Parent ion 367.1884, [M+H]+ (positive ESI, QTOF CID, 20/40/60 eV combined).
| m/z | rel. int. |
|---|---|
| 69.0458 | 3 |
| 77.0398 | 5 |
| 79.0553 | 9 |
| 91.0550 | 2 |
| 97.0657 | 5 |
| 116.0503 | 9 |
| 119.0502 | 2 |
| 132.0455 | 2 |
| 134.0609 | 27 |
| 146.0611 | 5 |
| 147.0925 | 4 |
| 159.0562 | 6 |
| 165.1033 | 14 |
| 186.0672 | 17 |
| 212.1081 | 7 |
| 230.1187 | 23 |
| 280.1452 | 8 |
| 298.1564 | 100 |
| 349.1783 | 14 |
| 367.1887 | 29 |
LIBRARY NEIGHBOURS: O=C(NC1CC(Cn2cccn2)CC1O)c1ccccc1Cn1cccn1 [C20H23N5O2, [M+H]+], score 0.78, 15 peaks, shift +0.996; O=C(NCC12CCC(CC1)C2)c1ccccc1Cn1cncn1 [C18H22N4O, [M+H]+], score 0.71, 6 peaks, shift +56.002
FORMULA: C19H22N6O2
SMILES: O=C(NC1CC(Cn2cccn2)CC1O)c1ccccc1Cn1cncn1
